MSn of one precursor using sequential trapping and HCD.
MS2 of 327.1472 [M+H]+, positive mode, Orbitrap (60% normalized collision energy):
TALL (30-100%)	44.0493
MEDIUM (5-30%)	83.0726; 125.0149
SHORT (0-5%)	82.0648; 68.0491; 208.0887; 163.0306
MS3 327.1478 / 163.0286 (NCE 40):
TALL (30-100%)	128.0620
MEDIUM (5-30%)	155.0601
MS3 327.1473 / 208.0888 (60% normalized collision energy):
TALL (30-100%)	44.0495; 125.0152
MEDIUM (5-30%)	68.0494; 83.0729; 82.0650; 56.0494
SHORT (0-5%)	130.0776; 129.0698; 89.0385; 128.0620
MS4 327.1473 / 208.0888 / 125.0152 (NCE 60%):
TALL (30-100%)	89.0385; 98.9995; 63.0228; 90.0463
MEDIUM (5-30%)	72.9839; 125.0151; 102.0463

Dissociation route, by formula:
C16H24ClN2O3+, minus C4H9NO3 gives C12H15ClN+, minus C5H9N gives C7H6Cl+
Molecular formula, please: C16H23ClN2O3. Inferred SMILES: COC(=O)NCCOC(c1cccc(Cl)c1)C1CCCNC1.
